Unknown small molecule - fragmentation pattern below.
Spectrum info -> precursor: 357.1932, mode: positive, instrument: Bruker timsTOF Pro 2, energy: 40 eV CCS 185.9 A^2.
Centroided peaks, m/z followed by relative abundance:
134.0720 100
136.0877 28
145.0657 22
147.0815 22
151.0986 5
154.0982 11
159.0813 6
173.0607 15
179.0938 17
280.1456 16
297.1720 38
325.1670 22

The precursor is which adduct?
[M+H]+
Give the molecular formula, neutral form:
C19H24N4O3
Can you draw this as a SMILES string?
COCc1nc2n(n1)CC(NC(=O)C1CCc3ccc(OC)cc31)CC2
